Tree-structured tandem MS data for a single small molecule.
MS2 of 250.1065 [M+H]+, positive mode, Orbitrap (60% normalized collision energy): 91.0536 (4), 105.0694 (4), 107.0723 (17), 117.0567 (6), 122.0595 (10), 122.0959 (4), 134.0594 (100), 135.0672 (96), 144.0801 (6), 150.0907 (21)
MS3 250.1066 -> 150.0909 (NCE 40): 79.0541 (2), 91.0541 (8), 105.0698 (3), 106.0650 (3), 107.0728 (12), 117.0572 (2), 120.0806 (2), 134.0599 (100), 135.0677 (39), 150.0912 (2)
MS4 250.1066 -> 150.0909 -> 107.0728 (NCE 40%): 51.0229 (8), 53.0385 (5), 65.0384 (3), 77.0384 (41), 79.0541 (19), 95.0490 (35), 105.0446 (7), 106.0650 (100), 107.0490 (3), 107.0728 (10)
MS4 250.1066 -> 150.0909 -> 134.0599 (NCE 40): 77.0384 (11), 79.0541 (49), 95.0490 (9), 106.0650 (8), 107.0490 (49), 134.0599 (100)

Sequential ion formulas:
C13H16NO4+ -(C4H4O3)-> C9H12NO+ -(C2H3O)-> C7H9N+
C13H16NO4+ -(C4H4O3)-> C9H12NO+ -(CH4)-> C8H8NO+
Question: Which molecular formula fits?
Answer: C13H15NO4
Question: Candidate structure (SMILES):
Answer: O=C1CC(C(=O)O)CN1c1cc(C)ccc1OC
